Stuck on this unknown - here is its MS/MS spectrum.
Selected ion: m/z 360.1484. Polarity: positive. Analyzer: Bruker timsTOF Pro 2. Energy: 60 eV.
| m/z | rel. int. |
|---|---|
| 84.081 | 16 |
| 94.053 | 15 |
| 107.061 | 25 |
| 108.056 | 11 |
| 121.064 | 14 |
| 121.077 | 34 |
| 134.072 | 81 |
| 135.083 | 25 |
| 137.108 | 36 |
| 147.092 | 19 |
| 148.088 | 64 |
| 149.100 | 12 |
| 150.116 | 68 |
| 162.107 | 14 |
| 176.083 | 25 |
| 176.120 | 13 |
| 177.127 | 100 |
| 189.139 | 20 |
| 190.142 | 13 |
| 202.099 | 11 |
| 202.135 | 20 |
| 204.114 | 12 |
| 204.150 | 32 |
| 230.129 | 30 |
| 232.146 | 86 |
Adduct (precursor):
[M+H]+
Neutral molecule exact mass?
359.1401
Q: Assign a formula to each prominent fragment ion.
230.129 C13H16N3O+; 204.150 C12H18N3+; 202.135 C12H16N3+; 176.083 C9H10N3O+; 150.116 C9H14N2+; 134.072 C7H8N3+; 121.077 C7H9N2+; 107.061 C6H7N2+
Suggest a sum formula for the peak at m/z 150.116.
C9H14N2+
Name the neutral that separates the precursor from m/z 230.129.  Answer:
C6H7ClO
Formula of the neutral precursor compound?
C19H22ClN3O2
Q: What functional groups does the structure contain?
amide, aniline nitrogen, benzene ring, pyridine, piperidine, aryl chloride
Any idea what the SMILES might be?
C1CCCCN1c1ccc(NC(=O)C(C)Oc2ccccc2Cl)cn1
